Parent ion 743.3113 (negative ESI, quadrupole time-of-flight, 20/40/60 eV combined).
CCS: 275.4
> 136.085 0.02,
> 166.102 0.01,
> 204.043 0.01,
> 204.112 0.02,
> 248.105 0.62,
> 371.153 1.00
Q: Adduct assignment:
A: [2M-H]-
Q: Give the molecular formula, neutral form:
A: C19H21FN4O3
Q: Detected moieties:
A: amide, lactam, benzene ring, pyrazole, aryl fluoride
Q: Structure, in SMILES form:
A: O=C(Nc1cc(C2CCOCC2)[nH]n1)C1CC(=O)N(c2ccc(F)cc2)C1
Q: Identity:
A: 1-(4-fluorophenyl)-N-[5-(oxan-4-yl)-1H-pyrazol-3-yl]-5-oxopyrrolidine-3-carboxamide
